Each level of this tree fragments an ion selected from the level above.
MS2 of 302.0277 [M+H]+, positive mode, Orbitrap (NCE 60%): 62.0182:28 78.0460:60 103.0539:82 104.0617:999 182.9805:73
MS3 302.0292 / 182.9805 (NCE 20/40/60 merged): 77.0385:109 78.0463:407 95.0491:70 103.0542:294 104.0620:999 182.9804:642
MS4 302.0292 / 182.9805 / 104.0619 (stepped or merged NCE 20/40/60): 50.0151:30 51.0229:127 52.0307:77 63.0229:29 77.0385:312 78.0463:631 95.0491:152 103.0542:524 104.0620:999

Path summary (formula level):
C14H13BrN3+, minus C6H5N3 gives C8H8Br+, minus Br gives C8H8+
1. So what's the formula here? C14H12BrN3
2. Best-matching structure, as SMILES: N#Cc1cccnc1NCCc1ccc(Br)cc1
